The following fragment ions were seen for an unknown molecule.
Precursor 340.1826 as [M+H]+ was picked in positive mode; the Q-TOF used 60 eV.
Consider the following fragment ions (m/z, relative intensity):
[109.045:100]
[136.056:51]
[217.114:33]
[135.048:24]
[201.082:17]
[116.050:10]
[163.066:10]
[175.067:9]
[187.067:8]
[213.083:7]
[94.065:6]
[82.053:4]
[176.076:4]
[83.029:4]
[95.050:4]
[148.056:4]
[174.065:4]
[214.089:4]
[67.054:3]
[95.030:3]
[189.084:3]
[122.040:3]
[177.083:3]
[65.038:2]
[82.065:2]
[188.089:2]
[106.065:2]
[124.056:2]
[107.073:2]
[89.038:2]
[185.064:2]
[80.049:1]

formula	C20H22FN3O
smiles	CC(C)C#CC(=O)N1CC(C)(C)C1c1nccn1-c1ccc(F)cc1
